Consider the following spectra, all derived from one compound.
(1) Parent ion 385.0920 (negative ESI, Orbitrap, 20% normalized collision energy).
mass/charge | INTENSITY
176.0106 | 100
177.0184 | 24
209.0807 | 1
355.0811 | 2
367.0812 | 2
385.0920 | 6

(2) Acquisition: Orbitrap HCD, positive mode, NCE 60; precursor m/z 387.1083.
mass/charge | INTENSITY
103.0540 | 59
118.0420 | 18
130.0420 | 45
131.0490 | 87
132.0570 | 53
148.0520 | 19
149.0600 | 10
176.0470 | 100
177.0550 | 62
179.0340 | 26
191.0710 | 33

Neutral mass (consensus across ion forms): 386.0993 from 385.0920 as [M-H]-; 386.1010 from 387.1083 as [M+H]+
What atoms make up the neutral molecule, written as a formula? C20H18O8. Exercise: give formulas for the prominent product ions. from the [M+H]+ precursor, 177.0550 C10H9O3+; 176.0470 C10H8O3+; 132.0570 C9H8O+; 131.0490 C9H7O+; 103.0540 C8H7+. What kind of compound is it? Lignans, neolignans and related compounds > Coumarinolignans. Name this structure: Moluccanin. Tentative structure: COc1cc(C2Oc3cc4oc(=O)ccc4cc3OC2CO)cc(OC)c1O. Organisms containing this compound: Aleurites moluccanus.
